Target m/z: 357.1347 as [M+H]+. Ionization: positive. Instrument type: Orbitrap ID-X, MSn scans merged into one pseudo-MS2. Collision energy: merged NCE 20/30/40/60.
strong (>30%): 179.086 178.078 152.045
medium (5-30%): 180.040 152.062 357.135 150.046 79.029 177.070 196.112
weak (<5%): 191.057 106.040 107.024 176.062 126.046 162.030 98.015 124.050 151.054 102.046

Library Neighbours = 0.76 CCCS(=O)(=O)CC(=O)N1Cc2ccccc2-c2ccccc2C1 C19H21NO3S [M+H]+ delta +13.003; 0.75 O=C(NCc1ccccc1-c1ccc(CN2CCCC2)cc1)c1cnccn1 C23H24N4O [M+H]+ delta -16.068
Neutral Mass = 356.1273
Formula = C21H16N4O2
Precursor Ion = C21H17N4O2+
Groups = amide; benzene ring; pyridine; imidazole
Smiles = O=C(c1ccc2[nH]c(=O)[nH]c2n1)N1Cc2ccccc2-c2ccccc2C1
